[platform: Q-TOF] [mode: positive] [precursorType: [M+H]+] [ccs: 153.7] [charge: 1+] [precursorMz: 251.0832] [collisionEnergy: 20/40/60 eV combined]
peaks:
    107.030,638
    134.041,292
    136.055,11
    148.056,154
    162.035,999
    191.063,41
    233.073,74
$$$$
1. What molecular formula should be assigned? C12H11FN2O3
2. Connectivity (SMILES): O=C(O)CCNC(=O)c1cc2c(F)cccc2[nH]1
3. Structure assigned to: 3-[(4-fluoro-1H-indol-2-yl)formamido]propanoic acid
